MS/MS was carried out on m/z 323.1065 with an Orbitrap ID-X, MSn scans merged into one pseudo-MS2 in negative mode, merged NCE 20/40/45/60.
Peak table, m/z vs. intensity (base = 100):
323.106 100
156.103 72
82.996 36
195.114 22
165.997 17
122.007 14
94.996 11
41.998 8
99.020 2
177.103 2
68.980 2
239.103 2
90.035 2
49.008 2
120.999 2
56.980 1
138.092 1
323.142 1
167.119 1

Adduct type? [M-H]-
Best-fit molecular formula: C15H20N2O4S
Moieties: carboxylic acid, amide, piperidine, thiophene
Structure, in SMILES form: O=C(NCC(=O)N1CCCC(CCC(=O)O)C1)c1cccs1
